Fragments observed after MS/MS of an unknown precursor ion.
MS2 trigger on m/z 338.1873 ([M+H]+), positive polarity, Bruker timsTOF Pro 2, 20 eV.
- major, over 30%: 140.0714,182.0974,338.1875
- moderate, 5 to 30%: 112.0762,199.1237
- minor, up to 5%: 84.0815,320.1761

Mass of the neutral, [M+H]+ basis: 338.1873 - 1.0073 = 337.1800 Da
At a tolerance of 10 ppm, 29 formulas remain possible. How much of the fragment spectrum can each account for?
C17H24FN3O3 -0.4 ppm, 72%
C11H25FN7O2P +2.6 ppm, 99%
C20H23N3O2 +3.0 ppm, 99%
C10H21F2N9O2 +4.1 ppm, 100%
C12H27N5O4S +4.9 ppm, 72%
Candidate C20H23N3O2 preferred (+3.0 ppm, RDBE 11); candidates such as C10H21F2N9O2 achieve the same coverage only with more heteroatom kinds.
Peak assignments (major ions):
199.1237 C13H15N2+, loss of C7H9NO2
182.0974 C13H12N+, loss of C7H12N2O2
140.0714 C7H10NO2+, loss of C13H14N2
112.0762 C6H10NO+, loss of C14H14N2O
Explained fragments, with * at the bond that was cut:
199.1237 *NC(c1cccc(C)c1)c1ccccn1
182.0974 *C(c1cccc(C)c1)c1ccccn1
140.0714 *C(=O)CN1CCCCC1=O
112.0762 *CN1CCCCC1=O
Here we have N-[(3-methylphenyl)(pyridin-2-yl)methyl]-2-(2-oxopiperidin-1-yl)acetamide, C20H23N3O2, whose SMILES is Cc1cccc(C(NC(=O)CN2CCCCC2=O)c2ccccn2)c1.
Isomeric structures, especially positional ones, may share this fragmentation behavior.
